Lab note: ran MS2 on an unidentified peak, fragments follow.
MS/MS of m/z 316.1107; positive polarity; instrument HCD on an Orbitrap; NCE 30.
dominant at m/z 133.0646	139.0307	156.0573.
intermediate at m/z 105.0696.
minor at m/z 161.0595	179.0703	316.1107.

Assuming [M+H]+, what neutral mass results? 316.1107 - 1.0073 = 315.1034 Da.
Elemental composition C18H18ClNO2 (+2.6 ppm, RDBE 10), picked from 24 formulas within 5 ppm.
Assign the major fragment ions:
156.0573 C8H11ClN+, loss of C10H8O2
139.0307 C8H8Cl+, loss of C10H11NO2
133.0646 C9H9O+, loss of C9H10ClNO
105.0696 C8H9+, loss of C10H10ClNO2
Putative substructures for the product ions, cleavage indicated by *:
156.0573 *NCCc1cccc(Cl)c1
139.0307 *CCc1cccc(Cl)c1
133.0646 *C1COc2ccccc2C1
105.0696 *CCc1cccc(*)c1
Conclusion: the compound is O=C(NCCc1cccc(Cl)c1)C1COc2ccccc2C1, formula C18H18ClNO2.
